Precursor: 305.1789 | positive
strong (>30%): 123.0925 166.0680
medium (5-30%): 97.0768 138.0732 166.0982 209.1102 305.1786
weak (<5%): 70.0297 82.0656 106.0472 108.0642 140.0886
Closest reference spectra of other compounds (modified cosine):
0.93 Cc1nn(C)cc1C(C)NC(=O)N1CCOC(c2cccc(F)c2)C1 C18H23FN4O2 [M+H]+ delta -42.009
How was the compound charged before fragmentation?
[M+H]+
Monoisotopic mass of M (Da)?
304.1711
Q: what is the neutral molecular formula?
C13H22F2N4O2
Assign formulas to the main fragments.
209.1102 C8H15F2N2O2+; 166.0680 C6H10F2NO2+; 138.0732 C5H10F2NO+; 97.0768 C5H9N2+
Putative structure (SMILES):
COCCN(CC(F)F)C(=O)NC(C)c1cn(C)nc1C
Which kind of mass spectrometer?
Bruker timsTOF Pro 2
CE:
stepped 20/40/60 eV
CCS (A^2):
169.5
